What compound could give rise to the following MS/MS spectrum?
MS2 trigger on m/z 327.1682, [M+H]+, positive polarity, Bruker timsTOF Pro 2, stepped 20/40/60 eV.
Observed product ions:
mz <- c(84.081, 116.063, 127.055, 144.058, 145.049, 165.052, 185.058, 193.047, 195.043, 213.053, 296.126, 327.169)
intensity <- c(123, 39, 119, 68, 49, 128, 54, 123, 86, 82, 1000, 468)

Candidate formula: C17H21F3N2O
Candidate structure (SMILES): CNCC1CCCN1C(=O)C1CC1c1ccc(C(F)(F)F)cc1
Identified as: methyl[(1-{2-[4-(trifluoromethyl)phenyl]cyclopropanecarbonyl}pyrrolidin-2-yl)methyl]amine
